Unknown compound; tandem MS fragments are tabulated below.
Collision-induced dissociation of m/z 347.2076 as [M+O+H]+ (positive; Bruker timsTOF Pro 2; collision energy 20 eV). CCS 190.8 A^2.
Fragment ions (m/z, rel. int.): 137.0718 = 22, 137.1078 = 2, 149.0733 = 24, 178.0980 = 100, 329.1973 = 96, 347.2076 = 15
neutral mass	330.2056
precursor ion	C18H27N4O3+
fragments	329.1973 C18H25N4O2+, 178.0980 C9H12N3O+, 149.0733 C8H9N2O+, 137.0718 C7H9N2O+
neutral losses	H2O (water) to 329.1973
formula	C18H26N4O2
rdbe	8
groups	amide, methoxy, tertiary amine, pyrimidine
smiles	COc1ncnc2c1CN(CC(=O)NCCC1=CCCCC1)CC2
name	N-[2-(cyclohex-1-en-1-yl)ethyl]-2-{4-methoxy-5H,6H,7H,8H-pyrido[4,3-d]pyrimidin-6-yl}acetamide
